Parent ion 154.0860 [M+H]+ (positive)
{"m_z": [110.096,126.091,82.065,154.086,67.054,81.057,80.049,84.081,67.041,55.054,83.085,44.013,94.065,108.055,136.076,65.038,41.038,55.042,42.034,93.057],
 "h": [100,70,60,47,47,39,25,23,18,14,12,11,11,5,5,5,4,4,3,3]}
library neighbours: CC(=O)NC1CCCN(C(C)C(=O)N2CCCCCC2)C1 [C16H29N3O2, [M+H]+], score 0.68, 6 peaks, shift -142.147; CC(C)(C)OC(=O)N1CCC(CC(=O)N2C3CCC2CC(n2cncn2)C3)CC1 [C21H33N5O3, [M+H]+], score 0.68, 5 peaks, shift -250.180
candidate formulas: C8H11NO2 (-1.7 ppm), C3H12ClN5 (+3.9 ppm)
formula: C8H11NO2
fragments: 126.091 C7H12NO+; 110.096 C7H12N+; 82.065 C5H8N+
groups: carboxylic acid
smiles: n1(C)ccc(C(=O)O)c1CC
instrument: Orbitrap ID-X, MSn scans merged into one pseudo-MS2
collision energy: NCE 15/20/40/60 merged
